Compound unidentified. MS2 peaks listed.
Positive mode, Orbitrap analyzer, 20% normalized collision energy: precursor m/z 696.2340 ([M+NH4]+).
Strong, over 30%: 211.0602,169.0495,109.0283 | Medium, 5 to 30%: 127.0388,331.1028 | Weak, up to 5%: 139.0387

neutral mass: 678.2007
precursor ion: C28H42NO19+
fragments: 211.0602 C10H11O5+, 169.0495 C8H9O4+, 109.0283 C6H5O2+
formula: C28H38O19
rdbe: 10
class: Organooxygen compounds / Carbohydrates and carbohydrate conjugates
np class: Carbohydrates > Saccharides
groups: ester
smiles: CC(=O)OCC1OC(OC2(COC(C)=O)OC(COC(C)=O)C(OC(C)=O)C2OC(C)=O)C(OC(C)=O)C(OC(C)=O)C1OC(C)=O
name: Sucrose octaacetate
